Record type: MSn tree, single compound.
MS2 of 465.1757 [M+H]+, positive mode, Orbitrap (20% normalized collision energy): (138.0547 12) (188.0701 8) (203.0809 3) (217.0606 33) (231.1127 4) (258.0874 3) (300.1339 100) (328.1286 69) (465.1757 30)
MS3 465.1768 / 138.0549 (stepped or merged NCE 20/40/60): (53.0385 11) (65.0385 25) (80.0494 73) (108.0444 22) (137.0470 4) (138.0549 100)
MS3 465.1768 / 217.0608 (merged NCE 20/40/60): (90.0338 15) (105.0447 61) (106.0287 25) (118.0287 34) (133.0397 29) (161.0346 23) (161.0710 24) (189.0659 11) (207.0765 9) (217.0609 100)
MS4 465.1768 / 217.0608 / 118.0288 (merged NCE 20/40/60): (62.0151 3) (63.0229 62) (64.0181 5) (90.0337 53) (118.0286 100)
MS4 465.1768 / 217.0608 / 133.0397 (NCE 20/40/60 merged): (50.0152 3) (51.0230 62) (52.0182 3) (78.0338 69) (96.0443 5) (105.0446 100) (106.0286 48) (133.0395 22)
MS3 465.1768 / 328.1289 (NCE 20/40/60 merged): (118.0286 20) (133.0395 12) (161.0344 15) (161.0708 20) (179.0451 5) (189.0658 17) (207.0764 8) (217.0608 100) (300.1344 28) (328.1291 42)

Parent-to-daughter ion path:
C24H25N4O6+, minus C17H17N3O4 gives C7H8NO2+
C24H25N4O6+, minus C13H16N2O3 gives C11H9N2O3+, minus C4H5NO2 gives C7H4NO+
C24H25N4O6+, minus C13H16N2O3 gives C11H9N2O3+, minus C4H4O2 gives C7H5N2O+
C24H25N4O6+, minus C7H7NO2 gives C17H18N3O4+
formula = C24H24N4O6
smiles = CCn1c(=O)[nH]c2cc(C(=O)N3CCC(C(=O)Nc4ccc5c(c4)OCO5)CC3)ccc2c1=O
